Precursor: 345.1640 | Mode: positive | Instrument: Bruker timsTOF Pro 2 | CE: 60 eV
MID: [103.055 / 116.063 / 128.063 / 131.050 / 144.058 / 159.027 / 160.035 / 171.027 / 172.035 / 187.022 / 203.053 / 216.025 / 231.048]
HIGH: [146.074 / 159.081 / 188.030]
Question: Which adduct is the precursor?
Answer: [M+H]+
Question: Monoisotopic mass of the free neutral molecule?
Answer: 344.1558
Question: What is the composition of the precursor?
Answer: C19H25N2O2S+
Question: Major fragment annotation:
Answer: 231.048 C13H11O2S+; 216.025 C12H8O2S+; 203.053 C12H11OS+; 188.030 C11H8OS+; 187.022 C11H7OS+; 172.035 C11H8S+; 171.027 C11H7S+; 160.035 C10H8S+
Question: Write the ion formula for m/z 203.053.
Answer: C12H11OS+
Question: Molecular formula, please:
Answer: C19H24N2O2S
Question: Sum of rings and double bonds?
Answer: 9
Question: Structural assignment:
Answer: COc1ccc(-c2cc(C(=O)N3CCC(N)CC3C)sc2C)cc1
